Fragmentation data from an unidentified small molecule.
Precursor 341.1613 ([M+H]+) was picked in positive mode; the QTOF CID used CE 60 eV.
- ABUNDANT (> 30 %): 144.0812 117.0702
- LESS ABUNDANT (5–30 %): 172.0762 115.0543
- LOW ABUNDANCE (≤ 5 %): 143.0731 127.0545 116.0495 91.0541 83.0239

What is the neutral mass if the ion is [M+H]+? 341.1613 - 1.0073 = 340.1540 Da.
Mass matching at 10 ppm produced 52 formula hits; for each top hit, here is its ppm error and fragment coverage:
C11H20N10OS -0.6 ppm, 100%
C18H20N4O3 +1.4 ppm, 100%
C15H21FN4O4 -1.9 ppm, 100%
C16H17FN8 -5.9 ppm, 100%
C16H17FN8 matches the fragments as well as C18H20N4O3; still, the formula is C18H20N4O3 (+1.4 ppm, RDBE 11).
Consistent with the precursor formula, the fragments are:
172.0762 C11H10NO+, loss of C7H11N3O2
144.0812 C10H10N+, loss of C8H11N3O3
115.0543 C9H7+, loss of C9H14N4O3
We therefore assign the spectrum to C1(c2nnc(C)o2)CN(C(=O)c2cc3c(C)c(C)ccc3[nH]2)CCO1, a compound of formula C18H20N4O3.
